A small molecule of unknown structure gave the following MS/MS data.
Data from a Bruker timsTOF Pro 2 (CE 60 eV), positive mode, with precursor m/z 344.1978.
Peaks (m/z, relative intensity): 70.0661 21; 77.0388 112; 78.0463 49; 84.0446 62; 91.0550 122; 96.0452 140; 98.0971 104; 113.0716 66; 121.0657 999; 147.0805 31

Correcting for [M+H]+, the parent compound comes out at 344.1978 - 1.0073 = 343.1905 Da.
Note: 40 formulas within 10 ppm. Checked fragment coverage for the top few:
C16H26FN3O4 -0.6 ppm, 100%
C12H25N9OS +0.7 ppm, 100%
C19H25N3O3 +2.7 ppm, 100%
C14H26ClN7O +5.2 ppm, 100%
Tie-break: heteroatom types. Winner C19H25N3O3 (+2.7 ppm, RDBE 9); runner-up C16H26FN3O4 needs more element kinds.
Assigned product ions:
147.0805 C10H11O+, loss of C9H15N3O2
121.0657 C8H9O+, loss of C11H17N3O2
113.0716 C5H9N2O+, loss of C14H17NO2
98.0971 C6H12N+, loss of C13H14N2O3
96.0452 C5H6NO+, loss of C14H20N2O2
91.0550 C7H7+, loss of C12H19N3O3; benzyl/tropylium
84.0446 C4H6NO+, loss of C15H20N2O2
78.0463 C6H6+, loss of C13H20N3O3
77.0388 C6H5+, loss of C13H21N3O3; phenyl
Confirmed: O=C(NCc1cc(C)on1)N1CCCCCC1c1ccc(OC)cc1 (C19H25N3O3).
